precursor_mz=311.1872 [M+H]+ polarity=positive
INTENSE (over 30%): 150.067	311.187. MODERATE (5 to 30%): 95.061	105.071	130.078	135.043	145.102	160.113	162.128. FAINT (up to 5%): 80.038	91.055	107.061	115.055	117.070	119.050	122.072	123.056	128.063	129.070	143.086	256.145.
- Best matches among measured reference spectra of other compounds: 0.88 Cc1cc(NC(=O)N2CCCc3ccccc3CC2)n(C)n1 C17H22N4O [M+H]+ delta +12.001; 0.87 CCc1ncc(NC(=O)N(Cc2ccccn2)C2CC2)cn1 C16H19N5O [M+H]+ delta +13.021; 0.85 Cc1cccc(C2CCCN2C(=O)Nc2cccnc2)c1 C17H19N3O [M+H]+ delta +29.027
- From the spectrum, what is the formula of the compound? C18H22N4O
- Assigned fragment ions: 162.128 C11H16N+; 150.067 C7H8N3O+; 145.102 C11H13+; 135.043 C6H5N3O+; 105.071 C8H9+
- SMILES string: CCc1ncc(NC(=O)N2CCCC2c2cccc(C)c2)cn1
- Compound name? N-(2-ethylpyrimidin-5-yl)-2-(3-methylphenyl)pyrrolidine-1-carboxamide
- Instrument: Bruker timsTOF Pro 2
- CE: stepped 20/40/60 eV
- CCS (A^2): 179.3
